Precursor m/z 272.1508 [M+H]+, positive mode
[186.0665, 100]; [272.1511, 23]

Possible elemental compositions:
C14H17N5O (+0.8 ppm), C10H22FNO6 (+1.5 ppm), C9H17F4N5 (+5.6 ppm); 14 CHNOPSFCl formulas within 10 ppm
Elemental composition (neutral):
C14H17N5O
What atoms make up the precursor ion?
C14H18N5O+
Rings/DBs:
9
Can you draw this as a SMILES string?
Cc1cc(-n2cncn2)ccc1C(=O)N1CCNCC1
Which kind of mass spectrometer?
Bruker timsTOF Pro 2
CE:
20 eV
CCS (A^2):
166.4
